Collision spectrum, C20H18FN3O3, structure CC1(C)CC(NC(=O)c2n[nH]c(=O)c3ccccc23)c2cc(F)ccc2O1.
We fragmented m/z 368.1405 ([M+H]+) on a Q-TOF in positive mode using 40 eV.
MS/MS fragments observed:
DOMINANT, over 30%: 179.0871 [C11H12FO+]	151.0560 [C9H8FO+]	137.0405 [C8H6FO+]	130.0306	125.0406 [C7H6FO+]. INTERMEDIATE, 5 to 30%: 190.0646	190.0596 [C9H8N3O2+]	173.0361	139.0568 [C8H8FO+]	130.0266	109.0504 [C6H7NO+]	109.0469.
